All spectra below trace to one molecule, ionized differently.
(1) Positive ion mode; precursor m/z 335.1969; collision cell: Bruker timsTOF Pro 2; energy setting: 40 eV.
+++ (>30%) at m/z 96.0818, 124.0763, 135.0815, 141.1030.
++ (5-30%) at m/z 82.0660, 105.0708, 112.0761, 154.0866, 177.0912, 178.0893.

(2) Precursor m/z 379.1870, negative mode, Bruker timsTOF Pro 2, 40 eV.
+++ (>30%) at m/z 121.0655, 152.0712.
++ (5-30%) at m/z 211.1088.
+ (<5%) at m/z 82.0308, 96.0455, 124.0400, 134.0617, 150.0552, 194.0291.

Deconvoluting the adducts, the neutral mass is 334.1896 from 335.1969 as [M+H]+, 334.1888 from 379.1870 as [M+HCOO]-.
formula	C18H26N2O4
fragments	from the [M+H]+ precursor, 141.1030 C7H13N2O+, 135.0815 C9H11O+, 124.0763 C7H10NO+, 105.0708 C8H9+, 96.0818 C6H10N+
smiles	Cc1cccc(C)c1OCCC(=O)N1CCCC(O)(CC(N)=O)C1
